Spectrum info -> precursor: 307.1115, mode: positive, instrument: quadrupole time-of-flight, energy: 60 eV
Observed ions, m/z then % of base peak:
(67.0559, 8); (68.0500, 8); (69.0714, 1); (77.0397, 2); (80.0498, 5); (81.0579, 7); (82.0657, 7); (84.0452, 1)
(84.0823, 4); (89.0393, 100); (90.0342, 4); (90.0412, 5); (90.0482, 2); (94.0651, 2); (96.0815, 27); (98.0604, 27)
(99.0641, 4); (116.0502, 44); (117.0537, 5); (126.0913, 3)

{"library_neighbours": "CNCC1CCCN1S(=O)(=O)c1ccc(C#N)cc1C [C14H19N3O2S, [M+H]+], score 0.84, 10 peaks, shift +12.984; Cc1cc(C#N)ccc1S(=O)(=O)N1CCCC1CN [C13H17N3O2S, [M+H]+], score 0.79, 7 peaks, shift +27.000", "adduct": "[M+H]+", "formula": "C15H18N2O3S", "precursor_ion": "C15H19N2O3S+", "fragments": "116.0502 C8H6N+; 96.0815 C6H10N+; 89.0393 C7H5+", "diagnostic_ions": "77.0397 = phenyl", "smiles": "Cc1cc(S(=O)(=O)N2CCOCC3(CC3)C2)ccc1C#N"}
